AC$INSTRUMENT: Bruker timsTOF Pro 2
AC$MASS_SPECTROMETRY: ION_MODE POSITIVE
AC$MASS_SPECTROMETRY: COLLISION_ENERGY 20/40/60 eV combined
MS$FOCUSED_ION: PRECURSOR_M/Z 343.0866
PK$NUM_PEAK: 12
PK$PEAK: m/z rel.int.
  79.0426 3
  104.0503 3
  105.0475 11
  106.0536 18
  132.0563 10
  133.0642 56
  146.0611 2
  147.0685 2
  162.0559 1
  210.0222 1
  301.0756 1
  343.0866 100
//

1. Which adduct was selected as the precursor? [M+H]+
2. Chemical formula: C16H14N4O3S
3. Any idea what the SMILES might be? O=C1CCc2cc(S(=O)(=O)Nc3ccc4cn[nH]c4c3)ccc2N1
